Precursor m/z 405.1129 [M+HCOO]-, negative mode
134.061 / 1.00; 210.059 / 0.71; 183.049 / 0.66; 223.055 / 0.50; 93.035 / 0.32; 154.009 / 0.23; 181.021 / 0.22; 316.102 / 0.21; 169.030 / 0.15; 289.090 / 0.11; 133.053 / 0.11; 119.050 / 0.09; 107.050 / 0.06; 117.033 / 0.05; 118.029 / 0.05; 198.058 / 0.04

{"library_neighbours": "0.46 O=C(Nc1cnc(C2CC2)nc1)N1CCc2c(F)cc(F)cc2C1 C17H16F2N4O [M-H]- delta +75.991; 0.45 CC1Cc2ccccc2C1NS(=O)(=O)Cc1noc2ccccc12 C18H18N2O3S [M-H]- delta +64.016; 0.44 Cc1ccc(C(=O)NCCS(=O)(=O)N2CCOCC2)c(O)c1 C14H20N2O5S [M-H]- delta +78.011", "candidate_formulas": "C18H20N2O4S (+0.9 ppm), C15H21FN2O5S (-2.3 ppm), C9H25N6O3PS2 (-5.6 ppm), C18H20F4OS (-6.7 ppm); 107 CHNOPSFCl formulas within 10 ppm", "formula": "C18H20N2O4S", "fragments": "210.059 C10H12NO2S-; 183.049 C9H11O2S-; 134.061 C8H8NO-", "smiles": "CCS(=O)(=O)c1ccc(CNC(=O)NC2COc3ccccc32)cc1", "instrument": "Bruker timsTOF Pro 2", "collision_energy": "40 eV", "ccs": "198.0"}
